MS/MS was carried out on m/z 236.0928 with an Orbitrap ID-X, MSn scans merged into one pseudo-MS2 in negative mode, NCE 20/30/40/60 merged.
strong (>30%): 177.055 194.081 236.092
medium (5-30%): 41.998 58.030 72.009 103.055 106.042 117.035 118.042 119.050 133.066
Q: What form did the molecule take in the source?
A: [M-H]-
Q: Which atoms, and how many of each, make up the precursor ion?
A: C12H14NO4-
Q: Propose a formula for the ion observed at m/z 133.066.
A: C9H9O-
Q: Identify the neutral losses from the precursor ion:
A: C2H2O (ketene) to 194.081
Q: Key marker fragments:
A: 41.998 = cyanate
Q: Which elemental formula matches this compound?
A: C12H15NO4
Q: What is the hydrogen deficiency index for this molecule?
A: 6
Q: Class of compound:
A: Organic acids and derivatives > Carboxylic acids and derivatives > Amino acids, peptides, and analogues
Q: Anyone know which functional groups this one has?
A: carboxylic acid, amide, methoxy, benzene ring
Q: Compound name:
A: 2-acetamido-3-(4-methoxyphenyl)propanoic Acid
Q: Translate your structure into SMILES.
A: N(C(C)=O)C(Cc1ccc(OC)cc1)C(=O)O
